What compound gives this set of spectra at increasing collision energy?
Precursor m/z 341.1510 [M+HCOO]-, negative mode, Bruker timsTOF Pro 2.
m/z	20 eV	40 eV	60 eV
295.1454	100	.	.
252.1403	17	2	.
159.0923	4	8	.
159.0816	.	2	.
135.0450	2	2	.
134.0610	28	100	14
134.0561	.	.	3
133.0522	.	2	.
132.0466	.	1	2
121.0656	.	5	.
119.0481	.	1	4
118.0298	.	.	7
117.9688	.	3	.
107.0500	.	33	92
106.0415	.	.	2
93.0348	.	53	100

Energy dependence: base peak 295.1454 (C18H19N2O2-) at low CE -> 93.0348 (C6H5O-) at high CE.
{"formula": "C18H20N2O2", "smiles": "c12ccccc1OCC2NC(=O)NCc1ccccc1CC"}
